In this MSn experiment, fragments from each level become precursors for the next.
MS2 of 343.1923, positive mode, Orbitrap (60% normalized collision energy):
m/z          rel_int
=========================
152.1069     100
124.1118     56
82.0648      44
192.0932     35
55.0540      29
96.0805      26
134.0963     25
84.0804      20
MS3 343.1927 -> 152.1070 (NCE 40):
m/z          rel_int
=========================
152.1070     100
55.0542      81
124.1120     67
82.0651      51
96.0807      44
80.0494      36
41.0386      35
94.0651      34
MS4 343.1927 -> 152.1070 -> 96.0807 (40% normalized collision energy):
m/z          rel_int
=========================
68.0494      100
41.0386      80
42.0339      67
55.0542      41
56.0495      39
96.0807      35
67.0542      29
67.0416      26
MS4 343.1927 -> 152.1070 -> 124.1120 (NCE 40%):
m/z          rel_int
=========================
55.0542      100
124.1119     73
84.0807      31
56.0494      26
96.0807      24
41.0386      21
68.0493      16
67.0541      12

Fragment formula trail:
C19H24FN4O+ -(C10H10FN3)-> C9H14NO+ -(C3H4O)-> C6H10N+
C19H24FN4O+ -(C10H10FN3)-> C9H14NO+ -(CO)-> C8H14N+
1. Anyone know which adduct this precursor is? [M+H]+
2. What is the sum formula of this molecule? C19H23FN4O
3. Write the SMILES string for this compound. Cc1cc(NC(=O)C2CCN(C3CC3)CC2)n(-c2ccccc2F)n1
